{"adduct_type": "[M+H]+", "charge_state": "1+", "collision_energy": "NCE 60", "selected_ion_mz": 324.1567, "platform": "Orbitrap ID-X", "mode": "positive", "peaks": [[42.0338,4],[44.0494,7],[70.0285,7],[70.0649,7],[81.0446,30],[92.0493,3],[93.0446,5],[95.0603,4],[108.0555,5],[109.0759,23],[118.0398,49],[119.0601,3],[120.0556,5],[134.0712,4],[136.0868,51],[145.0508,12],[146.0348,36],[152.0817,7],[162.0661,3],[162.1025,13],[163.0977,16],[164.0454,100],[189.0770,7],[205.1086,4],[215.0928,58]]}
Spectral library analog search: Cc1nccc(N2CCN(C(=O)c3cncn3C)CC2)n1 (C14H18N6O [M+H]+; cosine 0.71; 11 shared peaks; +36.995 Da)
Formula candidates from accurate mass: C16H17N7O (-0.1 ppm), C8H18F5N7O (+0.4 ppm), C12H22FN3O6 (+0.5 ppm), C14H26ClNO5 (-1.6 ppm), C15H27ClFNOS (+2.6 ppm); 18 CHNOPSFCl formulas within 5 ppm
Give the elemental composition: C16H17N7O
Seeing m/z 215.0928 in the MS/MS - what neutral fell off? C5H7N3
Annotated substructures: amide; piperazine; imidazole; pyrimidine
Structure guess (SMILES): Cc1cncnc1N1CCN(C(=O)c2ccc3nccn3n2)CC1
